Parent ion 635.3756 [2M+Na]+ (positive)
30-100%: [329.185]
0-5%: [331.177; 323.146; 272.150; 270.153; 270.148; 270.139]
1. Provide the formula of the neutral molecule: C17H26N2O3
2. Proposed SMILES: Cc1cccc(C)c1OCCN1CCCC(O)(CC(N)=O)C1
3. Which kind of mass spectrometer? Bruker timsTOF Pro 2
4. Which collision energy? 40 eV
5. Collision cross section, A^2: 237.4
